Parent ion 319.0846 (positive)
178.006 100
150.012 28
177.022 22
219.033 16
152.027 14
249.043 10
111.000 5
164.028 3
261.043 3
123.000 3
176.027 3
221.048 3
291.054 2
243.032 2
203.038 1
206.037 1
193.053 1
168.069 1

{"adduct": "[M+H]+", "formula": "C16H15ClN2O3", "precursor_ion": "C16H16ClN2O3+", "fragments": "249.043 C12H10ClN2O2+, 219.033 C11H8ClN2O+, 178.006 C9H5ClNO+, 177.022 C9H6ClN2+, 164.028 C9H7ClN+, 152.027 C8H7ClN+, 150.012 C8H5ClN+, 111.000 C6H4Cl+", "rdbe": "10", "groups": "amide; benzene ring; aryl chloride", "smiles": "Cc1onc(-c2ccccc2Cl)c1C(=O)N1CCC12COC2", "name": "1-[3-(2-chlorophenyl)-5-methyl-1,2-oxazole-4-carbonyl]-6-oxa-1-azaspiro[3.3]heptane", "instrument": "Bruker timsTOF Pro 2", "collision_energy": "40 eV", "ccs": "165.3"}
